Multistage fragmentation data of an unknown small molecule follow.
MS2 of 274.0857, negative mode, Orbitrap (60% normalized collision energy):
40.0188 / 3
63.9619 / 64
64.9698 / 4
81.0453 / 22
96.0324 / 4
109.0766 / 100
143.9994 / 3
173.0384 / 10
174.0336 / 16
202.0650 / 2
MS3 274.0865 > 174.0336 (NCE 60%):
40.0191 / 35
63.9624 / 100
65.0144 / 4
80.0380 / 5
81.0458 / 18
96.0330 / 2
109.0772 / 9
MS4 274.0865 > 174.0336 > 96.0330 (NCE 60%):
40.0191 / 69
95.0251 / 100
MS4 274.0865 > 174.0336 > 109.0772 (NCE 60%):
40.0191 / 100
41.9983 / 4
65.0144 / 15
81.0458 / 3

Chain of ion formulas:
C10H16N3O4S- -(C5H8O2)-> C5H8N3O2S-
{"adduct": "[M-H]-", "formula": "C10H17N3O4S", "smiles": "CCn1cc(S(=O)(=O)N(C)C(C)C(=O)O)nc1C"}
